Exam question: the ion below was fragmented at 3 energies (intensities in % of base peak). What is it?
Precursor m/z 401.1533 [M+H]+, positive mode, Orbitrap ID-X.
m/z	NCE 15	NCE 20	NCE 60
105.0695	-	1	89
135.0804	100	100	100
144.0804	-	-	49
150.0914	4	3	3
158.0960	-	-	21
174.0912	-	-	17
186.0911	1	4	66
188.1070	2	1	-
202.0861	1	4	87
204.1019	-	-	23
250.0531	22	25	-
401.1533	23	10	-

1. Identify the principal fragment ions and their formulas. 250.0531 C12H12NO3S+, 186.0911 C12H12NO+, 174.0912 C11H12NO+, 158.0960 C11H12N+, 144.0804 C10H10N+, 135.0804 C9H11O+, 105.0695 C8H9+
2. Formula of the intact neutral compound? C21H24N2O4S
3. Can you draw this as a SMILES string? COc1ccccc1CCNS(=O)(=O)c1cc2c3c(c1)CCC(=O)N3CCC2
